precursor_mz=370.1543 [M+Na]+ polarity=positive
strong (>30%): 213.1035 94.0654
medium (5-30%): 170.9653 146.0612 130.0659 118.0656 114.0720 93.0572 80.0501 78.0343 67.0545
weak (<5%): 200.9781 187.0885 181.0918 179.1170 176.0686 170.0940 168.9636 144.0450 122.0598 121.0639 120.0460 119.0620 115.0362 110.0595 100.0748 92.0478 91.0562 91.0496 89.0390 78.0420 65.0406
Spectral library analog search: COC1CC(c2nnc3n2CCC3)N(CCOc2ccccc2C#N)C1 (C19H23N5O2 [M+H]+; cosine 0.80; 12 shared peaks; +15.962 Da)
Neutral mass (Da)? 347.1645
Elemental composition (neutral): C18H22FN3O3
What's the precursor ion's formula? C18H22FN3NaO3+
The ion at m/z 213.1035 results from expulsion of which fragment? C8H8NNaO
Please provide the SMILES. N#Cc1ccccc1OCCN1CC(F)CC1C(=O)N1CCOCC1
Which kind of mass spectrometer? Bruker timsTOF Pro 2
Which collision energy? 60 eV
Collision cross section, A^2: 184.8
